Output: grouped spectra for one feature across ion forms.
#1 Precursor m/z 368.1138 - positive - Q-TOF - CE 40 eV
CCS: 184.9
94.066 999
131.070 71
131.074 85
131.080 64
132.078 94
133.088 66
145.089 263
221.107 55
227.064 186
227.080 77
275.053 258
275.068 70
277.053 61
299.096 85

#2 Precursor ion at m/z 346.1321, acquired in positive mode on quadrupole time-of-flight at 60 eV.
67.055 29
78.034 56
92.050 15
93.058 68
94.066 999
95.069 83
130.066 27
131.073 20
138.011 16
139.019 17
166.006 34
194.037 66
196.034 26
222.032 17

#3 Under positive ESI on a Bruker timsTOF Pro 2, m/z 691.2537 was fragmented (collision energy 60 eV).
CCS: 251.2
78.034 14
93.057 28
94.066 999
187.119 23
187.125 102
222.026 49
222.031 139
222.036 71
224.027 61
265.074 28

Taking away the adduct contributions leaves 345.1246 from 368.1138 as [M+Na]+; 345.1248 from 346.1321 as [M+H]+; 345.1232 from 691.2537 as [2M+H]+.
{"formula": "C18H20ClN3O2", "fragments": "from the [M+H]+ precursor, 194.037 C10H9ClNO+; 166.006 C8H5ClNO+; 94.066 C6H8N+; 93.058 C6H7N+; 78.034 C5H4N+", "name": "2-chloro-N-methyl-N-[(1-methyl-1H-pyrrol-2-yl)methyl]-5-(2-oxopyrrolidin-1-yl)benzamide", "smiles": "O=C(c1cc(N2CCCC2=O)ccc1Cl)N(C)Cc1cccn1C"}
